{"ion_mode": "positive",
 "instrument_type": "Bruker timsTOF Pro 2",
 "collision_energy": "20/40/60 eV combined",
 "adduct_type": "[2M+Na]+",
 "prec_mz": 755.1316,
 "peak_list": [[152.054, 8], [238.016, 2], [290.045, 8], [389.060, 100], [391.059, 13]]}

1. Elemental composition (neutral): C16H18N2O4S2
2. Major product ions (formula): 389.060 C16H18N2NaO4S2+; 290.045 C12H13NNaO4S+; 152.054 C8H10NS+
3. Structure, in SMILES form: c12c(cccc1S(=O)(=O)NC(c1ncc(C)s1)C1CC1)OCCO2
4. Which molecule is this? N-[cyclopropyl(5-methyl-1,3-thiazol-2-yl)methyl]-2,3-dihydro-1,4-benzodioxine-5-sulfonamide
